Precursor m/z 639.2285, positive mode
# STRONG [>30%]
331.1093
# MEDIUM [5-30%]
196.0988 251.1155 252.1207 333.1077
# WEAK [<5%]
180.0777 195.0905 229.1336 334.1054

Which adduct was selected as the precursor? [2M+Na]+
What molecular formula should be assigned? C15H20N2O3S
Q: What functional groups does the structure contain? amide; sulfone; aniline nitrogen; benzene ring
Give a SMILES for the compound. S(C)(=O)(=O)C(C)C(=O)N1CCN(C2CC2)c2ccccc21
Instrument: Bruker timsTOF Pro 2
Collision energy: 60 eV
Collision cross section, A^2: 253.4
